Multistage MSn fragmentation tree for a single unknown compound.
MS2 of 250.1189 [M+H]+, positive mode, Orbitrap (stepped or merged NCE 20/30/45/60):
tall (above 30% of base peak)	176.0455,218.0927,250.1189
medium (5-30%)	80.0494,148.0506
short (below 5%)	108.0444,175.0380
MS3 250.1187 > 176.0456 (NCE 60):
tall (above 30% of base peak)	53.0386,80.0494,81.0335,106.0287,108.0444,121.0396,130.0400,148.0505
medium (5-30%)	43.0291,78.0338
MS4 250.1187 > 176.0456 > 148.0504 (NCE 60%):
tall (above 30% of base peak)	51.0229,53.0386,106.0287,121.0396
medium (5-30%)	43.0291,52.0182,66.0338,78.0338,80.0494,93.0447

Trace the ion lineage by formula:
C12H16N3O3+ -(C4H10O)-> C8H6N3O2+ -(CO)-> C7H6N3O+
FORMULA: C12H15N3O3
CLASS: 2-benzimidazolylcarbamic acid esters
SMILES: CCCOc1ccc2nc(NC(=O)OC)[nH]c2c1
NAME: Oxibendazole
